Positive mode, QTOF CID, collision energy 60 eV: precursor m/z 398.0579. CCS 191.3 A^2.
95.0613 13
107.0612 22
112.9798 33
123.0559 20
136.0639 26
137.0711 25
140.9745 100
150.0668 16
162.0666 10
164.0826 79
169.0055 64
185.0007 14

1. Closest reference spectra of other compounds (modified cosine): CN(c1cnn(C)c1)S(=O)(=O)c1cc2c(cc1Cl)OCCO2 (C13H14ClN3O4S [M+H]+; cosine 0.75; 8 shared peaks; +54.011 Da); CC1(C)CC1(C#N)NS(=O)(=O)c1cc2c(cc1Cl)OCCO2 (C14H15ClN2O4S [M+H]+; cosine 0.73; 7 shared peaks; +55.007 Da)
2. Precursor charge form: [M+H]+
3. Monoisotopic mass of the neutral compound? 397.0499
4. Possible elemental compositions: C16H16ClN3O5S (+1.8 ppm), C19H12FN3O4S (-6.6 ppm), C12H17ClF5N3S2 (+8.5 ppm); 201 CHNOPSFCl formulas within 10 ppm
5. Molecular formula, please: C16H16ClN3O5S
6. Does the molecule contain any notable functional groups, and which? sulfonamide, benzene ring, pyrimidine, aryl chloride
7. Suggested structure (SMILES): Cn1cnc2c(c1=O)CCN(S(=O)(=O)c1cc3c(cc1Cl)OCCO3)C2
